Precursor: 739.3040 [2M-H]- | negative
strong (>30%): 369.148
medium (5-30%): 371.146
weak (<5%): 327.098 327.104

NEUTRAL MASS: 370.1560
FORMULA: C20H23ClN4O
INSTRUMENT: Bruker timsTOF Pro 2
COLLISION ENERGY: 60 eV
CCS: 261.5
